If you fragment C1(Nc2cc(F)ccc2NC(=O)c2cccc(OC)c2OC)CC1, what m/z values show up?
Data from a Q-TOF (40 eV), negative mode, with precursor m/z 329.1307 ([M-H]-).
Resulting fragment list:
dominant [> 30 %]	135.0359,150.0233,191.0617
intermediate [5–30 %]	148.0434,151.0312,163.0320,163.0674
minor [≤ 5 %]	77.0392,166.0533,176.0383,242.0521,255.0570,264.0715,270.0430,271.0905,297.0694,299.0844
Collision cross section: 180.8
